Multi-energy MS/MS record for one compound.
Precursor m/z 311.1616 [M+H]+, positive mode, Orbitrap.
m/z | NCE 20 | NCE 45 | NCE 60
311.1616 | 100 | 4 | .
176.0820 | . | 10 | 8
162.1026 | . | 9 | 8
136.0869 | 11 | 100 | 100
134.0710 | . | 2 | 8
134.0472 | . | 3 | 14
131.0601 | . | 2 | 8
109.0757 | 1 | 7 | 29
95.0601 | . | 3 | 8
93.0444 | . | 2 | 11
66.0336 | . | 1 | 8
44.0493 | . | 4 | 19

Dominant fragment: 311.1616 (C16H19N6O+) at low energy, 136.0869 (C7H10N3+) at high energy.
fragments: 136.0869 C7H10N3+, 93.0444 C5H5N2+, 44.0493 C2H6N+
formula: C16H18N6O
smiles: Cc1cncnc1N1CCN(c2cccc3[nH]c(=O)[nH]c23)CC1
